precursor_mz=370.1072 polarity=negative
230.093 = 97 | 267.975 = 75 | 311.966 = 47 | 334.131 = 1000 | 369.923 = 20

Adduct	[M+Cl]-
Neutral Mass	335.1382
Formula	C18H17N5O2
Fragments	334.131 C18H16N5O2-, 230.093 C12H12N3O2-
Instrument	Orbitrap ID-X
Collision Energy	NCE 20%
